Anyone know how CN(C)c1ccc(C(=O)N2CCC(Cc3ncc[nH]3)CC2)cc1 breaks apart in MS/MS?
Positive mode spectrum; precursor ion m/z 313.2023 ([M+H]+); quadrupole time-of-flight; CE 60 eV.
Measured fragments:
strong (>30%): 77.0393 [C6H5+] 105.0579 [C7H7N+] 120.0814 [C8H10N+] 148.0762 [C9H10NO+]
medium (5-30%): 79.0550 [C6H7+] 91.0551 [C7H7+] 92.0500 [C6H6N+] 93.0704 103.0548 [C8H7+] 104.0503 [C7H6N+] 118.0657 [C8H8N+] 119.0734 [C8H9N+]
